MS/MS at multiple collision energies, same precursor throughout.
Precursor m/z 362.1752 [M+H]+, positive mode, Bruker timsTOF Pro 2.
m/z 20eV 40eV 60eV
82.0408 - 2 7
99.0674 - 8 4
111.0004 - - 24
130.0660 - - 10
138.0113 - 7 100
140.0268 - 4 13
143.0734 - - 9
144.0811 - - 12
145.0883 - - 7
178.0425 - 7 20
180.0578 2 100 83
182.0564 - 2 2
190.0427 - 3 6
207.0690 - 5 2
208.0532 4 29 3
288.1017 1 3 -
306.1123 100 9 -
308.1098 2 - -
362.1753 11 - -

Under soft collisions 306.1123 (C14H17ClN5O+) leads; under hard collisions 138.0113 (C7H5ClN+) leads.
1. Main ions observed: 306.1123 C14H17ClN5O+; 208.0532 C11H11ClNO+; 180.0578 C10H11ClN+; 178.0425 C10H9ClN+; 144.0811 C10H10N+; 140.0268 C7H7ClN+; 138.0113 C7H5ClN+; 111.0004 C6H4Cl+
2. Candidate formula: C18H24ClN5O
3. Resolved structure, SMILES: C(NC(=O)C1CCN(c2ccccc2Cl)C1)c1ncnn1C(C)(C)C
